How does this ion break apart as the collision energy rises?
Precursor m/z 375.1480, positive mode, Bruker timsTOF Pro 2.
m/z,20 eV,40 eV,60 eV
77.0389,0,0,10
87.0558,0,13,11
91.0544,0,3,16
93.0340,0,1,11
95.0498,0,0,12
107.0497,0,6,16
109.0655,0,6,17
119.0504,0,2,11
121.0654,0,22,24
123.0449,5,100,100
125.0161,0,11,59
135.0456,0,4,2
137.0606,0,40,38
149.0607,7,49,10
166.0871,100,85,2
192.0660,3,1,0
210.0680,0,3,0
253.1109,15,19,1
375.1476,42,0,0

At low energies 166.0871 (C9H12NO2+) dominates the spectrum; 123.0449 (C7H7O2+) does so at high energies.
Adduct: [M+H]+
Fragments: 253.1109 C13H18ClN2O+, 166.0871 C9H12NO2+, 149.0607 C9H9O2+, 137.0606 C8H9O2+, 125.0161 C7H6Cl+, 123.0449 C7H7O2+, 121.0654 C8H9O+, 119.0504 C8H7O+
Formula: C20H23ClN2O3
Smiles: CC(C)(CNC(=O)N1CCOc2cc(O)ccc2C1)c1cccc(Cl)c1
